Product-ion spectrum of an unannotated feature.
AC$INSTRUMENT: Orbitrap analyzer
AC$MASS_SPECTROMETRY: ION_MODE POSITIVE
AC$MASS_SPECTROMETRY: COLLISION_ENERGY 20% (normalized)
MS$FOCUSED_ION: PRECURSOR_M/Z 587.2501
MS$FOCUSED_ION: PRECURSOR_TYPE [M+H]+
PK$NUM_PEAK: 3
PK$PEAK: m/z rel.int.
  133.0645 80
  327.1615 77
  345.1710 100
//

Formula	C31H38O11
Groups	ester, ketone, alcohol, benzene ring
Name	Baccatin III
Smiles	CC(=O)OC1C(=O)C2(C)C(O)CC3OCC3(OC(C)=O)C2C(OC(=O)c2ccccc2)C2(O)CC(O)C(C)=C1C2(C)C
Main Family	Taxaceae
